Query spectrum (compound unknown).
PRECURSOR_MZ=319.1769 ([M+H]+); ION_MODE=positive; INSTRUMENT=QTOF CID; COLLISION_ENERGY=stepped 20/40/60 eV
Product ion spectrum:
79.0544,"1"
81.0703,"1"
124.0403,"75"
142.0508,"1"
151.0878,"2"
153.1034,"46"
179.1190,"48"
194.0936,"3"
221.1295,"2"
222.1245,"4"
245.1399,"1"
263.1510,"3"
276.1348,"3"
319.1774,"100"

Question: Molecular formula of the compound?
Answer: C16H22N4O3
Question: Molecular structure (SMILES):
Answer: o1cnc(C(=O)N2CCCC(c3nnc(CC)o3)C2C)c1CC
Question: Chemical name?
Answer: (2S,3S)-3-(5-ethyl-1,3,4-oxadiazol-2-yl)-1-(5-ethyl-1,3-oxazole-4-carbonyl)-2-methylpiperidine
